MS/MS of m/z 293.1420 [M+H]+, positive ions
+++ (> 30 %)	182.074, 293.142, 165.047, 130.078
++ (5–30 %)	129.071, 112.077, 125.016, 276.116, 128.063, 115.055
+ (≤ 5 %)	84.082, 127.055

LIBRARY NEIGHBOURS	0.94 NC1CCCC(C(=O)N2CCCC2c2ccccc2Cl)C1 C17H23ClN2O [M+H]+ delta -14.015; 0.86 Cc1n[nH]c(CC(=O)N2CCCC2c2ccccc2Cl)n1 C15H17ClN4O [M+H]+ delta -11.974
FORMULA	C16H21ClN2O
FRAGMENTS	276.116 C16H19ClNO+, 182.074 C10H13ClN+, 165.047 C10H10Cl+, 130.078 C10H10+, 129.071 C10H9+, 128.063 C10H8+, 125.016 C7H6Cl+, 112.077 C6H10NO+
NAME	3-[2-(2-chlorophenyl)pyrrolidine-1-carbonyl]cyclopentan-1-amine
SMILES	NC1CCC(C(=O)N2CCCC2c2ccccc2Cl)C1
INSTRUMENT	Bruker timsTOF Pro 2
COLLISION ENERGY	20/40/60 eV combined
CCS	167.9
